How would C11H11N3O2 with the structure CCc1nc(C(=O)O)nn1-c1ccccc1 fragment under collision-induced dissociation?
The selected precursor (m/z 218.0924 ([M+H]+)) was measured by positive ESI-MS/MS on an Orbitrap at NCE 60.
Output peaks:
- big peaks [30-100%]: 65.038,90.033,95.049,117.044
- mid-size peaks [5-30%]: 63.023,77.038,89.038,105.044,218.092
- small peaks [0-5%]: 51.023,53.038,108.044
